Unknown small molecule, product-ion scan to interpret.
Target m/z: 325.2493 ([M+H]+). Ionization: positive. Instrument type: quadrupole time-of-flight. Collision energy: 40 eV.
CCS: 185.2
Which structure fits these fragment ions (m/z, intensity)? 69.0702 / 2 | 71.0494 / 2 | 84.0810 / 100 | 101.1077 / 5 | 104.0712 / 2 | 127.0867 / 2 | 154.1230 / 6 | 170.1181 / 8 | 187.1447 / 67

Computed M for [M+H]+: 325.2493 - 1.0073 = 324.2420
Searched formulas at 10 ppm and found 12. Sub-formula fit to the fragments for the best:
C18H32N2O3 +2.3 ppm, 100%
C12H33N6O2P +5.4 ppm, 91%
C11H29FN8O2 +7.0 ppm, 91%
Fragment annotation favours C18H32N2O3, with a +2.3 ppm error and RDBE of 4.
MS2 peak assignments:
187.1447 C9H19N2O2+, loss of C9H14O
170.1181 C9H16NO2+, loss of C9H17NO
154.1230 C9H16NO+, loss of C9H17NO2
101.1077 C5H13N2+, loss of C13H20O3
84.0810 C5H10N+, loss of C13H23NO3; tetrahydropyridinium (piperidine type)
Compound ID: N-(1-butanoylpiperidin-4-yl)-2-(cyclopentyloxy)butanamide; molecular formula C18H32N2O3; SMILES CCCC(=O)N1CCC(NC(=O)C(CC)OC2CCCC2)CC1
